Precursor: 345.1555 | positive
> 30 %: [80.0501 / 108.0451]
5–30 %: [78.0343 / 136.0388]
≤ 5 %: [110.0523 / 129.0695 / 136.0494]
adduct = [M+H]+
candidate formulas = C17H20N4O4 (-0.7 ppm), C13H27F2N2O2PS (-4.8 ppm), C16H31Cl2FS (-7.4 ppm); 61 CHNOPSFCl formulas within 10 ppm
formula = C17H20N4O4
fragments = 136.0388 C7H6NO2+, 108.0451 C6H6NO+, 80.0501 C5H6N+, 78.0343 C5H4N+
rdbe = 10
smiles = c1(C2CN(C(=O)Cn3ccccc3=O)CC(C)O2)nc(C2CC2)no1
instrument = Bruker timsTOF Pro 2
collision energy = 60 eV
ccs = 169.9
